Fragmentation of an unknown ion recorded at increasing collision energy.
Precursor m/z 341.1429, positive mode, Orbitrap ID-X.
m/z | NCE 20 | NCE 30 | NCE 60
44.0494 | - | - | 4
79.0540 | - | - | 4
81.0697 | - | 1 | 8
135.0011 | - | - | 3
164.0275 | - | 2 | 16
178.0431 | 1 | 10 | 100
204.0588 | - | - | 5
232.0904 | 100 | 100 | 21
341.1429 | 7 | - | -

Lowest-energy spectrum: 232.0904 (C12H14N3S+) on top. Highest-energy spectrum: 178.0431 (C8H8N3S+) on top.
ADDUCT	[M+H]+
FRAGMENTS	232.0904 C12H14N3S+, 178.0431 C8H8N3S+, 164.0275 C7H6N3S+
FORMULA	C18H20N4OS
SMILES	Cc1cccc(OCC2CCCN(c3ncnc4ccsc34)C2)n1
